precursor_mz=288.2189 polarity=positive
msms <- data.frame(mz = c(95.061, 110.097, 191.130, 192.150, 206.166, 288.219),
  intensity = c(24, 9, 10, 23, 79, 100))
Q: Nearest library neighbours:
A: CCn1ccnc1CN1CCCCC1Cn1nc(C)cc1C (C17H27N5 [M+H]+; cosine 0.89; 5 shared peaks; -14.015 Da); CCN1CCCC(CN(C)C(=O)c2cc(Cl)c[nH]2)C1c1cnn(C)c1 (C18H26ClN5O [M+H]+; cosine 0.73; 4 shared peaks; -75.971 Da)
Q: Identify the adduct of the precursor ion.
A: [M+H]+
Q: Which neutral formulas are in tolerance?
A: C13H26FN5O (-1.8 ppm), C16H25N5 (+2.2 ppm), C15H30ClN3 (-4.2 ppm), C15H29NO4 (+6.8 ppm); 5 CHNOPSFCl formulas within 10 ppm
Q: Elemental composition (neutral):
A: C16H25N5
Q: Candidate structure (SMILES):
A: Cc1cc(C)n(CC2CCCCN2Cc2nccn2C)n1
Q: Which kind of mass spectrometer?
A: Bruker timsTOF Pro 2
Q: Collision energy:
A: 20 eV
Q: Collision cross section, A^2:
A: 165.3
